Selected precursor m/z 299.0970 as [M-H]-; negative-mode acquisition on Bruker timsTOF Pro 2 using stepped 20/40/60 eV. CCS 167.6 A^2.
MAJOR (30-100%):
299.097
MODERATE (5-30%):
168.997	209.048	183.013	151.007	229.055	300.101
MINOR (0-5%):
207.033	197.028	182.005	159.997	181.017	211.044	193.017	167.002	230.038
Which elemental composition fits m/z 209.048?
C10H10ClN2O-
Neutral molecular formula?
C14H18ClFN2O2
Degrees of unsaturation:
6
SMILES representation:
CCCC(=O)Nc1ccc(Cl)c(F)c1N1CCOCC1
